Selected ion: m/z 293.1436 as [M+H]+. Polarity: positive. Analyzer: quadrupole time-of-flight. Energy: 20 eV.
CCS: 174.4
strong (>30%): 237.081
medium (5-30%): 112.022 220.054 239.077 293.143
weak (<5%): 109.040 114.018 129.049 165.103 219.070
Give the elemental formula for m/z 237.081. C10H13N4OS+. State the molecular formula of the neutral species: C14H20N4OS. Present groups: amide; pyrazole; thiazole. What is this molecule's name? 1-tert-butyl-5-methyl-N-[(4-methyl-1,3-thiazol-2-yl)methyl]-1H-pyrazole-3-carboxamide. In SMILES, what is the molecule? Cc1csc(CNC(=O)c2cc(C)n(C(C)(C)C)n2)n1.
